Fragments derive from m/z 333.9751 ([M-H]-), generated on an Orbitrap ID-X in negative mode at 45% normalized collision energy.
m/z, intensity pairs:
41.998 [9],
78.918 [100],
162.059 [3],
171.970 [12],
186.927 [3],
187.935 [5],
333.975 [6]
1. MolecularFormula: C11H14BrNO4S
2. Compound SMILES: O=C(NS(=O)(=O)C1CCCCC1)c1coc(Br)c1
